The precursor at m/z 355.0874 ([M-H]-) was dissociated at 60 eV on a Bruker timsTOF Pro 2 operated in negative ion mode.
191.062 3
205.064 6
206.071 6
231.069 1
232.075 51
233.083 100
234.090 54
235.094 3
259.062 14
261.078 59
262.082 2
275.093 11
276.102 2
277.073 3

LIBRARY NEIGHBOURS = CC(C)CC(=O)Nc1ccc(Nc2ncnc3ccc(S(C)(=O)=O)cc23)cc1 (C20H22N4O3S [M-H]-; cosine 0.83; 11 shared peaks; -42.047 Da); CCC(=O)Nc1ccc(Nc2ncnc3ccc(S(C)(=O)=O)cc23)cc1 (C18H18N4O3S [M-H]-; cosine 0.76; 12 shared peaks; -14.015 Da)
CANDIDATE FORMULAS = C17H16N4O3S (+1.0 ppm), C12H16F4N4O2S (+4.7 ppm), C12H19F6O3P (-8.2 ppm), C13H18ClN6O2P (+8.3 ppm), C12H20ClF2N4O2P (-9.5 ppm); 114 CHNOPSFCl formulas within 10 ppm
FORMULA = C17H16N4O3S
FRAGMENTS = 275.093 C16H11N4O-, 261.078 C15H9N4O-, 259.062 C15H7N4O-, 233.083 C14H9N4-
GROUPS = amide; sulfone; aniline nitrogen; benzene ring; pyrimidine
SMILES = c1cc(NC(C)=O)ccc1Nc1ncnc2ccc(S(C)(=O)=O)cc12
NAME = N-{4-[(6-methanesulfonylquinazolin-4-yl)amino]phenyl}acetamide
